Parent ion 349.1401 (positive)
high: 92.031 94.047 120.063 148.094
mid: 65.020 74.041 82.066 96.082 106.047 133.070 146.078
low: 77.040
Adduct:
[M+H]+
Neutral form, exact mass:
348.1319
Give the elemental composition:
C15H22F2N2O3S
Inferred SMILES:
CCOc1cccc(S(=O)(=O)NC2CCN(CC(F)F)CC2)c1
Which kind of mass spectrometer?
Bruker timsTOF Pro 2
CE:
60 eV
Collision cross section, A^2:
179.6
